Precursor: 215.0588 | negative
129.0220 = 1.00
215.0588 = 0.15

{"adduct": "[M-H]-", "candidate_formulas": "C7H9FN4O3 (+1.0 ppm), C8H13N2O3P (-1.4 ppm), C5H11F3N4S (+2.0 ppm), C9H13ClN2O2 (-2.2 ppm); 5 CHNOPSFCl formulas within 5 ppm", "formula": "C9H13ClN2O2", "precursor_ion": "C9H12ClN2O2-", "smiles": "Cc1nn(CC(C)C(=O)O)c(C)c1Cl", "instrument": "Orbitrap ID-X", "collision_energy": "stepped or merged NCE 15/20/60"}
